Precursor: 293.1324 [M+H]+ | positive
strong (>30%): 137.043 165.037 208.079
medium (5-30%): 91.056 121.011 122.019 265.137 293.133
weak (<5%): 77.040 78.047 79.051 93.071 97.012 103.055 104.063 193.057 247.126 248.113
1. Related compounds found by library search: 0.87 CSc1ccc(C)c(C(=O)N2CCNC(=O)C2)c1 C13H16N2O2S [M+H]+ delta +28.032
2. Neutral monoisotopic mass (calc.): 292.1245
3. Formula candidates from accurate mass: C15H20N2O2S (+2.0 ppm), C12H18F6O (-3.6 ppm), C15H17FN2O3 (+9.6 ppm); 29 CHNOPSFCl formulas within 10 ppm
4. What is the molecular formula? C15H20N2O2S
5. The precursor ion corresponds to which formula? C15H21N2O2S+
6. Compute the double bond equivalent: 7
7. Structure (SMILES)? C(=O)(c1cc(SC)ccc1C)N1CCNC(=O)C1CC
8. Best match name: 3-ethyl-4-[2-methyl-5-(methylsulfanyl)benzoyl]piperazin-2-one
9. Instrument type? Bruker timsTOF Pro 2
10. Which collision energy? stepped 20/40/60 eV
